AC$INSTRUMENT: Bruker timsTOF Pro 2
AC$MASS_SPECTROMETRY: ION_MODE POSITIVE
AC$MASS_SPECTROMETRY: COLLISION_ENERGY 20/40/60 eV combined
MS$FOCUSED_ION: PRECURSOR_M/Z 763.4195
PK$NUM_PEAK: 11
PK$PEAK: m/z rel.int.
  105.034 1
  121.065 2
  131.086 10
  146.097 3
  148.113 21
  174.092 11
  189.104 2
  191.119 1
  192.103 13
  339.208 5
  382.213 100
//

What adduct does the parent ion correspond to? [2M+H]+. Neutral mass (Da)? 381.2052. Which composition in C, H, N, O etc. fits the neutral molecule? C22H27N3O3. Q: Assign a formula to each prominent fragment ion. 382.213 C22H28N3O3+; 192.103 C11H14NO2+; 174.092 C11H12NO+; 148.113 C10H14N+; 131.086 C10H11+. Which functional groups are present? amide, urea, benzene ring, pyrrolidine. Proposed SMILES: CCNC(=O)COc1cccc(CNC(=O)N2CCC(c3ccccc3)C2)c1.
